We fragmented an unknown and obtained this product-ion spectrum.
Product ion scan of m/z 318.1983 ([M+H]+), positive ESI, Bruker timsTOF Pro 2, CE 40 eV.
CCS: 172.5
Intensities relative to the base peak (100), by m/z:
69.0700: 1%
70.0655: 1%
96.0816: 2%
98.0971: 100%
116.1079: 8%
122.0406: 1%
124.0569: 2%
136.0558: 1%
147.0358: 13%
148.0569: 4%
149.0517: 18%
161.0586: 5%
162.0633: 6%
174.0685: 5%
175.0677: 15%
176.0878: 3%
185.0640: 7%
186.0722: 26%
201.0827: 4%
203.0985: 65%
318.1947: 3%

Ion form [M+H]+; neutral M computed as 318.1983 - 1.0073 = 317.1910.
Candidate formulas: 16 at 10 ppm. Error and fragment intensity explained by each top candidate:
C18H24FN3O +2.2 ppm, 98%
C8H22F3N9O +3.4 ppm, 78%
C11H21F2N9 +7.0 ppm, 73%
C13H27N5O2S +7.8 ppm, 94%
Selected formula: C18H24FN3O (error +2.2 ppm, RDBE 8).
Observed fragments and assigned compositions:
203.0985 C12H12FN2+, loss of C6H13NO
201.0827 C12H10FN2+, loss of C6H15NO
186.0722 C12H9FN+, loss of C6H16N2O
185.0640 C12H8FN+, loss of C6H17N2O
175.0677 C10H8FN2+, loss of C8H17NO
149.0517 C8H6FN2+, loss of C10H19NO
147.0358 C8H4FN2+, loss of C10H21NO
116.1079 C6H14NO+, loss of C12H11FN2
98.0971 C6H12N+, loss of C12H13FN2O
Suggested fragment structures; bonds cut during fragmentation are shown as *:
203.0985 *C1CCN(c2ccc(F)cc2C#N)CC1
201.0827 *C1CCN(c2ccc(F)cc2C#N)CC1
116.1079 *OCCN1CCCC1
98.0971 *CCN1CCCC1
Result: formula C18H24FN3O, SMILES C1(OCCN2CCCC2)CCN(c2ccc(F)cc2C#N)CC1
